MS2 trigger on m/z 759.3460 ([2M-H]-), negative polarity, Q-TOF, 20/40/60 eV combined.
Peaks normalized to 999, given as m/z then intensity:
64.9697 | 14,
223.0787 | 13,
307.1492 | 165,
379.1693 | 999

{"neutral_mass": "380.1770", "formula": "C19H28N2O4S", "groups": "carboxylic acid; tertiary amine; sulfonamide; benzene ring; piperazine", "smiles": "O=C(O)CCN1CCN(S(=O)(=O)c2ccc(C3CCCCC3)cc2)CC1"}
